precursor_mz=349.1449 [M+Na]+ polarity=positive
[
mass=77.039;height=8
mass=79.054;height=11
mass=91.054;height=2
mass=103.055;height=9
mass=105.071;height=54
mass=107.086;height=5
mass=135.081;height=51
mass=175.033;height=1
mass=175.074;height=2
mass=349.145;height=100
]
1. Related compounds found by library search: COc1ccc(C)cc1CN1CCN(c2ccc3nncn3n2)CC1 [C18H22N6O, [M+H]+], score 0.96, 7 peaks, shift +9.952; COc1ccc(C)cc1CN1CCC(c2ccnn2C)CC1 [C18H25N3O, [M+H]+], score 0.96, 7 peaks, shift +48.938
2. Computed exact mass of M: 326.1552
3. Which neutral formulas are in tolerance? C17H26O4S (+1.5 ppm), C19H28Cl2 (-3.5 ppm), C17H23FO5 (+8.4 ppm); 40 CHNOPSFCl formulas within 10 ppm
4. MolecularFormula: C17H26O4S
5. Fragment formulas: 135.081 C9H11O+, 107.086 C8H11+, 105.071 C8H9+, 103.055 C8H7+, 79.054 C6H7+, 77.039 C6H5+
6. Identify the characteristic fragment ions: 77.039 = phenyl
7. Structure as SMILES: COc1ccc(C)cc1CS(=O)(=O)CC1(O)CCC(C)CC1
8. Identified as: 1-{[(2-methoxy-5-methylphenyl)methanesulfonyl]methyl}-4-methylcyclohexan-1-ol
9. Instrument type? Bruker timsTOF Pro 2
10. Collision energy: 20/40/60 eV combined
11. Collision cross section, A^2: 185.6
